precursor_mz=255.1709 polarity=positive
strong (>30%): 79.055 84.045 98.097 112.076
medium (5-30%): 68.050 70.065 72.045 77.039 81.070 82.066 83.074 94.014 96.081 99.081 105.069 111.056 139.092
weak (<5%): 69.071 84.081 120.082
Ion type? [M+H]+. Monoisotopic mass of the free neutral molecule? 254.1630. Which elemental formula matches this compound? C13H22N2O3. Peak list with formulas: 112.076 C6H10NO+, 98.097 C6H12N+, 84.045 C4H6NO+, 82.066 C5H8N+, 79.055 C6H7+. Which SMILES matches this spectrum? CCN1CC(C(=O)NC2(C)CCOC2C)CC1=O. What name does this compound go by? N-(2,3-dimethyloxolan-3-yl)-1-ethyl-5-oxopyrrolidine-3-carboxamide. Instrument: Bruker timsTOF Pro 2. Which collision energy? 60 eV. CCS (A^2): 156.7.
